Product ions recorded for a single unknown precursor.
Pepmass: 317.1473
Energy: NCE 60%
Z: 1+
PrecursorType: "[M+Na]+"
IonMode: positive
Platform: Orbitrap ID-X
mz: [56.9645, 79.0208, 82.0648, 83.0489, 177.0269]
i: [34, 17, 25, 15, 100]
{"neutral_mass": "294.1580", "precursor_ion": "C15H22N2NaO4+", "fragments": "83.0489 C5H7O+, 82.0648 C5H8N+", "formula": "C15H22N2O4", "rdbe": "6", "groups": "amide; methoxy; pyridine; pyrrolidine", "smiles": "CCOCC(=O)N1CC(OC)CC1COc1cccnc1"}
